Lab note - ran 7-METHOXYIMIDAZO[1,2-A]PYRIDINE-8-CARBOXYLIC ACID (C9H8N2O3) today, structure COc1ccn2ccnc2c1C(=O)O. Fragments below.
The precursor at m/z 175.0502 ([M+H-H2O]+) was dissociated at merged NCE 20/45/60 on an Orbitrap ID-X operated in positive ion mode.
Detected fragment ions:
{90.0334  35 / 104.0365  36 / 132.0313  65 / 134.0470  100 / 147.0551  61 / 149.0343  40 / 150.0418  50 / 175.0500  57}
